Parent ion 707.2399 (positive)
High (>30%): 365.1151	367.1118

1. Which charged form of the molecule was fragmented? [2M+Na]+
2. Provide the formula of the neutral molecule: C18H19ClN4O
3. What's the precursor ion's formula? C36H38Cl2N8NaO2+
4. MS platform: Bruker timsTOF Pro 2
5. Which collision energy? stepped 20/40/60 eV
6. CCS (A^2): 256.3
